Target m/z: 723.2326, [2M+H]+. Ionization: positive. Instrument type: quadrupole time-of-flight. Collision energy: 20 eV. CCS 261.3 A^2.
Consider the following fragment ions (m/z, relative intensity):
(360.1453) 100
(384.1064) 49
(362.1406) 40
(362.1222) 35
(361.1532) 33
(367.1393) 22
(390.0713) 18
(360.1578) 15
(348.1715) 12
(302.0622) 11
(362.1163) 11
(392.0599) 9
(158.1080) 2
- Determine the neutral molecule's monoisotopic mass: 361.1130
- Assigned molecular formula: C14H23N3O4S2
- Putative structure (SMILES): CCCOC1CCCN(S(=O)(=O)c2cnc(NC(C)=O)s2)CC1
- Compound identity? N-{5-[(4-propoxyazepan-1-yl)sulfonyl]-1,3-thiazol-2-yl}acetamide
